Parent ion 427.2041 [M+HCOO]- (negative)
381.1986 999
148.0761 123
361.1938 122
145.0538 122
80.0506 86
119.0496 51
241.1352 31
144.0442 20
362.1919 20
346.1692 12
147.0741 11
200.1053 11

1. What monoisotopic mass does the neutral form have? 382.2057
2. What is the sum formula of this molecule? C23H27FN2O2
3. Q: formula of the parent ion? C24H28FN2O4-
4. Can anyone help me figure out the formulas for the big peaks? 381.1986 C23H26FN2O2-; 148.0761 C9H10NO-; 145.0538 C9H7NO-
5. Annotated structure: Cc1cc(C)cc(C(=O)N2CCCC(C(=O)NC(C)c3ccccc3F)C2)c1
6. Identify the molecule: 1-(3,5-dimethylbenzoyl)-N-[1-(2-fluorophenyl)ethyl]piperidine-3-carboxamide
7. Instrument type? Bruker timsTOF Pro 2
8. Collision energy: 20/40/60 eV combined
9. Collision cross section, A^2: 203.0
